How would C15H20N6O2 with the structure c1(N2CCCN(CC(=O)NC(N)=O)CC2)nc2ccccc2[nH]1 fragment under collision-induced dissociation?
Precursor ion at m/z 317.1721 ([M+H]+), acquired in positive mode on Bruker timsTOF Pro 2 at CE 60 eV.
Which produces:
92.050=52 96.081=38 118.053=139 119.061=326 129.045=42 131.062=41 132.069=80 133.066=222 134.072=130 144.057=87 145.076=39 146.072=1000 158.073=81 160.088=350 170.073=31 172.087=147 174.103=346 184.088=44 186.104=67 200.119=38
Collision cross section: 169.6
